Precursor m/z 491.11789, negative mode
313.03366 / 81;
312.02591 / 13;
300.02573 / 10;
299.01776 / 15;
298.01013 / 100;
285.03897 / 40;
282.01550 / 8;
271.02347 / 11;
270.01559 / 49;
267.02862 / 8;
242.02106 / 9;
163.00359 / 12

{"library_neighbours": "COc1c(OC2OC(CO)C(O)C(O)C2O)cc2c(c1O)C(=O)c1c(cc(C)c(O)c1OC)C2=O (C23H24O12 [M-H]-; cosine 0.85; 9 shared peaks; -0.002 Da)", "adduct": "[M-H]-", "candidate_formulas": "C19H22FN8O3PS (-1.1 ppm), C12H23ClF6N8O2S (-1.2 ppm), C23H24O12 (-3.3 ppm); 235 CHNOPSFCl formulas within 5 ppm", "formula": "C23H24O12", "fragments": "313.03366 C16H9O7-; 312.02591 C16H8O7-; 299.01776 C15H7O7-; 285.03897 C15H9O6-; 270.01559 C14H6O6-", "class": "Flavonoids / Flavonoid glycosides", "np_class": "Shikimates and Phenylpropanoids; Flavonoids", "smiles": "COc1cc(-c2cc(=O)c3c(O)c(OC)c(OC4OC(CO)C(O)C(O)C4O)cc3o2)ccc1O", "name": "jaceoside", "instrument": "Orbitrap ID-X", "collision_energy": "NCE 60%"}
